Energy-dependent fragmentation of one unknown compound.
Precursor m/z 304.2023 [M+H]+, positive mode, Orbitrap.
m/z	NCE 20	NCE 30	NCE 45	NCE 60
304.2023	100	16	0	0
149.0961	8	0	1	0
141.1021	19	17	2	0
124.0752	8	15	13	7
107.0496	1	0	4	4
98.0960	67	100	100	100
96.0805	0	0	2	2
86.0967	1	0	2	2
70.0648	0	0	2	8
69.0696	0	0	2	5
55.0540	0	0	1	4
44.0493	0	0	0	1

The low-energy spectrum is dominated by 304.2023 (C17H26N3O2+), the high-energy spectrum by 98.0960 (C6H12N+).
Deduce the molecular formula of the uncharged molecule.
C17H25N3O2
Output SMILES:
C(C)COc1ccc(C=NNC(=O)CN2CCCCC2)cc1
